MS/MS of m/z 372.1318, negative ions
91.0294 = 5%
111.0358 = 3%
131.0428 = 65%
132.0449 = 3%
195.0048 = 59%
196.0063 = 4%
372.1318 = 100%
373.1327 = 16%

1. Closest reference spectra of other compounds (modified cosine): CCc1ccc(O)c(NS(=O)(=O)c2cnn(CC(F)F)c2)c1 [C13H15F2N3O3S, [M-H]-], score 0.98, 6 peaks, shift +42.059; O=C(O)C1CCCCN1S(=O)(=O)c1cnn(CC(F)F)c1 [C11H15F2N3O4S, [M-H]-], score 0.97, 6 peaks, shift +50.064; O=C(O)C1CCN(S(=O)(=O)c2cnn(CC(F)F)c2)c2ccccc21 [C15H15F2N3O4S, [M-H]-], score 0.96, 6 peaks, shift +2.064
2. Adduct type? [M-H]-
3. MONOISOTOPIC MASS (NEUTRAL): 373.1384
4. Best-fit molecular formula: C15H21F2N5O2S
5. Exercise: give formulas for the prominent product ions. 195.0048 C5H5F2N2O2S-; 131.0428 C5H5F2N2-; 111.0358 C5H4FN2-; 91.0294 C5H3N2-
6. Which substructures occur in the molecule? sulfonamide, pyrazole
7. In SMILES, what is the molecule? O=S(=O)(Nc1cc(C2CCCCCC2)[nH]n1)c1cnn(CC(F)F)c1
8. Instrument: Bruker timsTOF Pro 2
9. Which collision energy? stepped 20/40/60 eV
10. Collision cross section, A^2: 200.5
